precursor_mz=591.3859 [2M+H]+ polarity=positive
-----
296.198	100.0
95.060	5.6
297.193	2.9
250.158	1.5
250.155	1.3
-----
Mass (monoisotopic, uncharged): 295.1896. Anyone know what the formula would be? C15H25N3O3. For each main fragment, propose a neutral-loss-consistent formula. 296.198 C15H26N3O3+, 95.060 C5H7N2+. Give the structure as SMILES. CCOC1(C)CCN(C(=O)COCc2ccnn2C)CC1. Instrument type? Bruker timsTOF Pro 2. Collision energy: 20 eV. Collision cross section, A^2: 261.0.
